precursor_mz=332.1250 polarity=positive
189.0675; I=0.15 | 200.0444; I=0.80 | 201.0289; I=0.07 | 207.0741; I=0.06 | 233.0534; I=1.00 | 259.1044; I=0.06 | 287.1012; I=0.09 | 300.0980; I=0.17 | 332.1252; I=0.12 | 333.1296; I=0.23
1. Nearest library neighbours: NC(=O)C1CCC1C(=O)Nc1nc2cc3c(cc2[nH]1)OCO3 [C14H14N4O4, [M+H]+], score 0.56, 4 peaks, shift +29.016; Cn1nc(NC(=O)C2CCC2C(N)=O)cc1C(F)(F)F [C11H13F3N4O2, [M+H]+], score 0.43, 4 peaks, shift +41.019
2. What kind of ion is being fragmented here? [M+H]+
3. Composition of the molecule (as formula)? C16H17N3O5
4. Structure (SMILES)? COC(=O)c1cccc(OCc2noc(C3(C(N)=O)CCC3)n2)c1
5. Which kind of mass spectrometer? Bruker timsTOF Pro 2
6. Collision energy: 20 eV
7. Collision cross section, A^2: 180.7
